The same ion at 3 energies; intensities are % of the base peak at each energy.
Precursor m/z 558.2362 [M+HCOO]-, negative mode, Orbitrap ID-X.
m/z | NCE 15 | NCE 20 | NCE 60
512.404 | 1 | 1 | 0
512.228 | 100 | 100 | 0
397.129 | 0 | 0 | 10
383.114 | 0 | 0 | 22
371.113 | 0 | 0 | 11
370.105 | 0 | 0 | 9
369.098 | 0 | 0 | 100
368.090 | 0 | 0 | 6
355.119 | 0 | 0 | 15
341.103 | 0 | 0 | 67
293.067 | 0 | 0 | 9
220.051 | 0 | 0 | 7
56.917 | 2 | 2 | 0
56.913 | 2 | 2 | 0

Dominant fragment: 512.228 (C29H30N5O4-) at low energy, 369.098 (C21H13N4O3-) at high energy.
1. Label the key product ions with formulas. 512.228 C29H30N5O4-; 397.129 C23H17N4O3-; 383.114 C22H15N4O3-; 371.113 C21H15N4O3-; 369.098 C21H13N4O3-
2. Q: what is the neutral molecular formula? C29H31N5O4
3. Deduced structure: COc1cc2c(Nc3ccc(NC(=O)c4ccccc4)cc3)ncnc2cc1OCCCN1CCOCC1
